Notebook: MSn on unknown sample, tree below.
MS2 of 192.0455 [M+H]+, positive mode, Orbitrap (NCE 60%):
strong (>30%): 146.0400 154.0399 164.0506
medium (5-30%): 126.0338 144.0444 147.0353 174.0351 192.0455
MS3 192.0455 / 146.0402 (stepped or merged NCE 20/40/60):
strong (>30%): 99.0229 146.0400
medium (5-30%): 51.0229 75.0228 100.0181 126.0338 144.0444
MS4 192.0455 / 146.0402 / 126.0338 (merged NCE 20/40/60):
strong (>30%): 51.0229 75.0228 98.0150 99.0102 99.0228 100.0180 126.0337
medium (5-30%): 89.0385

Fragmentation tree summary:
C10H7FNO2+, minus CH2O2 gives C9H5FN+, minus FH gives C9H4N+
Neutral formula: C10H6FNO2
Give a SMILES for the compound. O=C(O)c1cc(F)cc2cccnc12
